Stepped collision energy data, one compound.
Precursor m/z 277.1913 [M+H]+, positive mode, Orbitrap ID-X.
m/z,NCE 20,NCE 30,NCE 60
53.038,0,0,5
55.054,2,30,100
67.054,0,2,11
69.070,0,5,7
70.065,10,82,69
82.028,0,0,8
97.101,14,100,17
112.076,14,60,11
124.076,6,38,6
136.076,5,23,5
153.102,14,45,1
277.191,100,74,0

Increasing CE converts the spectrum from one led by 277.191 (C16H25N2O2+) to one led by 55.054 (C4H7+).
- Molecular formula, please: C16H24N2O2
- Structure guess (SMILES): Cc1cc(C2CCCN2C(=O)C2CCCCCC2)on1
